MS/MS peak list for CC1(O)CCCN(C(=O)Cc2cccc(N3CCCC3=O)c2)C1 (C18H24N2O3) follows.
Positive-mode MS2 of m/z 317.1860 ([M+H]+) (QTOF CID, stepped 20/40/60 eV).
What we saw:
Abundant, over 30%:
98.097 174.092 299.176
Less abundant, 5 to 30%:
118.066 146.097
Low abundance, up to 5%:
91.055 119.074 317.187
